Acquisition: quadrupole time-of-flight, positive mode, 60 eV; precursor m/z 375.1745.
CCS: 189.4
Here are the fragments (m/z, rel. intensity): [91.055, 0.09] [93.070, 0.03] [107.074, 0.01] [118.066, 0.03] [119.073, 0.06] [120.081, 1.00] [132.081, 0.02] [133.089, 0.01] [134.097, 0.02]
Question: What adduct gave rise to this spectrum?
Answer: [M+H]+
Question: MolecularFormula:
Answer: C20H26N2O3S
Question: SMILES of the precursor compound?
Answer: CCCNC(=O)CCN(c1ccc(C)cc1)S(=O)(=O)c1ccc(C)cc1
Question: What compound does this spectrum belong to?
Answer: 3-[N-(4-methylphenyl)-4-methylbenzenesulfonamido]-N-propylpropanamide
